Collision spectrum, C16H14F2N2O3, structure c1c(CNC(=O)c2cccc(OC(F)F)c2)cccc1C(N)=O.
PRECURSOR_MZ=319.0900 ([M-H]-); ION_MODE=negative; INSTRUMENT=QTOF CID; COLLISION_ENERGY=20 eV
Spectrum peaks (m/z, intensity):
mz = { 147.055,147.060,175.051,269.093,279.078,299.084,319.089 };
rel_int = { 10,4,41,88,3,58,100 };
annotation = ["C8H7N2O-","","C9H7N2O2-","C15H13N2O3-","C16H11N2O3-","C16H12FN2O3-","C16H13F2N2O3-"]
Ion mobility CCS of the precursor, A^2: 178.6
